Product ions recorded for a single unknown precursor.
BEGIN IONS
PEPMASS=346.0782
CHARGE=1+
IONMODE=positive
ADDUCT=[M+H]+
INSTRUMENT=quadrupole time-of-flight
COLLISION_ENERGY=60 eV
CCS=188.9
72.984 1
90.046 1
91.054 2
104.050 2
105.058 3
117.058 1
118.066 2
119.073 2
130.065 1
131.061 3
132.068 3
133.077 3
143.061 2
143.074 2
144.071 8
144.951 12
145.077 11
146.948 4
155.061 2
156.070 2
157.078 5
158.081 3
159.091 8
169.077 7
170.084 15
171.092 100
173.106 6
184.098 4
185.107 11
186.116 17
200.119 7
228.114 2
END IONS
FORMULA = C17H16ClN3OS
SMILES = c1cc(C(=O)NCc2ccc3c(c2)nc(C2CC2)n3C)sc1Cl
NAME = 5-chloro-N-[(2-cyclopropyl-1-methyl-1H-1,3-benzodiazol-5-yl)methyl]thiophene-2-carboxamide
